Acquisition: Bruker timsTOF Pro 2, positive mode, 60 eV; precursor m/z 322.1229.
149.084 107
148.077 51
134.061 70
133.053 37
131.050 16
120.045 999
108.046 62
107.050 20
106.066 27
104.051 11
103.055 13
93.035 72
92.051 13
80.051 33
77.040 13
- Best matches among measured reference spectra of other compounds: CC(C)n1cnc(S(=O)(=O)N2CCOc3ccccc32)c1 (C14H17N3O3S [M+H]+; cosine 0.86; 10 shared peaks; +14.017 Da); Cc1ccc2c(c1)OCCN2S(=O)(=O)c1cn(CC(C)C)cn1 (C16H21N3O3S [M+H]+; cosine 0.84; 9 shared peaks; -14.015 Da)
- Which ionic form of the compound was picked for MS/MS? [M+H]+
- Best-fit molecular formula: C15H19N3O3S
- Assigned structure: CC1CN(S(=O)(=O)c2c[nH]c(C(C)C)n2)c2ccccc2O1
